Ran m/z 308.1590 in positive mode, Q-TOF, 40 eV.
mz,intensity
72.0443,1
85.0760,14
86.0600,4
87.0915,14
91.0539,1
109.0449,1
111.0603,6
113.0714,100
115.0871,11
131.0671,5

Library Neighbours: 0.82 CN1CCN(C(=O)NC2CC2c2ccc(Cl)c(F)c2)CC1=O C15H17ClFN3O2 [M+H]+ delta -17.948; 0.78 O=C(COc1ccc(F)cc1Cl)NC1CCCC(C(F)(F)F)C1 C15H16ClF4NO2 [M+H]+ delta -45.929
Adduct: [M+H]+
Candidate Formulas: C15H24ClF2NO (+0.9 ppm), C9H22N7O3P (-1.5 ppm), C13H20F3N3O2 (+3.1 ppm), C15H27ClFNS (-6.4 ppm); 20 CHNOPSFCl formulas within 10 ppm
Formula: C13H20F3N3O2
Fragments: 115.0871 C5H11N2O+, 113.0714 C5H9N2O+, 111.0603 C7H8F+, 87.0915 C4H11N2+, 85.0760 C4H9N2+
Smiles: CN1CCN(C(=O)NC(C2CCCC2)C(F)(F)F)CC1=O
Name: N-(1-cyclopentyl-2,2,2-trifluoroethyl)-4-methyl-3-oxopiperazine-1-carboxamide
